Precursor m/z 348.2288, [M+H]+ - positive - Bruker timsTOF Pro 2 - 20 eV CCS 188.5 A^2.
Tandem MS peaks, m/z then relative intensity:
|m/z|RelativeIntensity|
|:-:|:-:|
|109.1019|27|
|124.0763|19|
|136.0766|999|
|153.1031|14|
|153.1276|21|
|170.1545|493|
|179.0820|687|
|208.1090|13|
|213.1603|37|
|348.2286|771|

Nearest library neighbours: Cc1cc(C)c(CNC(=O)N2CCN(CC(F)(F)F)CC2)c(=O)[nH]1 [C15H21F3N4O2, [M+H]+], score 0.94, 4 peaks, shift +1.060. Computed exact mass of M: 347.2209. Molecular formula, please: C19H29N3O3. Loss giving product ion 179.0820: C10H19NO. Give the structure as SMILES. Cc1ccc(CNC(=O)N2CC3(CCOCC3)C2C(C)C)c(=O)n1C.
